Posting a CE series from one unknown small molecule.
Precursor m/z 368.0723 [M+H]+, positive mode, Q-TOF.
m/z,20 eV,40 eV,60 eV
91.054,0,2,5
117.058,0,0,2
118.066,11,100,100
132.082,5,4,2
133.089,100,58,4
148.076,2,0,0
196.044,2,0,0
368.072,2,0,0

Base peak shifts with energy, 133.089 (C9H11N+) first, then 118.066 (C8H8N+) at the top of the ramp.
Formula: C17H18ClNO4S
Smiles: O(C)c1cc(S(=O)(=O)N2c3ccccc3CC2C)c(OC)cc1Cl
